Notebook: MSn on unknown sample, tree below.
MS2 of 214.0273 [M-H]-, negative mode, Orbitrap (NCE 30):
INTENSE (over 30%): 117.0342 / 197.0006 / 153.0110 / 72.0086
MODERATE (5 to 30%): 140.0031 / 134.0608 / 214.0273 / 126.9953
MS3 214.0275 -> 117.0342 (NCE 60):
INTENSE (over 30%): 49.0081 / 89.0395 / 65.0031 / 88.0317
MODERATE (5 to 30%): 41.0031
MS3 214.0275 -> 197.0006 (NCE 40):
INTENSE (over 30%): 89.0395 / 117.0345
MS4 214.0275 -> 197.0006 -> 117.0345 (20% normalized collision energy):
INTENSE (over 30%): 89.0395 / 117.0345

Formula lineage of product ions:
C9H9ClNO3- -(CH4ClNO2)-> C8H5O-
C9H9ClNO3- -(H3N)-> C9H6ClO3- -(CHClO2)-> C8H5O-
- Suggest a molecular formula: C9H10ClNO3
- Chemical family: Carboxylic acids and derivatives / Amino acids, peptides, and analogues
- To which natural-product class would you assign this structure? Amino acids and Peptides; Small peptides; Aminoacids
- Translate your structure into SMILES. NC(Cc1ccc(O)c(Cl)c1)C(=O)O
- Compound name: 3-Chloro-L-tyrosine
- Natural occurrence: Homo sapiens
